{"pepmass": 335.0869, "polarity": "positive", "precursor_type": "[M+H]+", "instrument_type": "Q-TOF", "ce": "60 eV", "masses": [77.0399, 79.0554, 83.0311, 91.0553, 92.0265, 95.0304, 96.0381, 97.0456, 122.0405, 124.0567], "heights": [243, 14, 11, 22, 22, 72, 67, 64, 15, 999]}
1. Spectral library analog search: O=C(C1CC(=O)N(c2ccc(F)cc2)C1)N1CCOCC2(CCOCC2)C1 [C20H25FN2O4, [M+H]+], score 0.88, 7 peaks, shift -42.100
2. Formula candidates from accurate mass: C16H15FN2O3S (+2.6 ppm), C13H20Cl2N4S (+3.1 ppm), C14H17F2O5P (+4.4 ppm), C16H12F2N2O4 (+9.3 ppm); 99 CHNOPSFCl formulas within 10 ppm
3. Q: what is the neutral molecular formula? C16H15FN2O3S
4. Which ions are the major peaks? 124.0567 C7H7FN+, 96.0381 C6H5F+, 95.0304 C6H4F+
5. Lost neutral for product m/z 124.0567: C9H9NO3S
6. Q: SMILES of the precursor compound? N#CCCN(c1ccc(F)cc1)S(=O)(=O)c1ccccc1OC
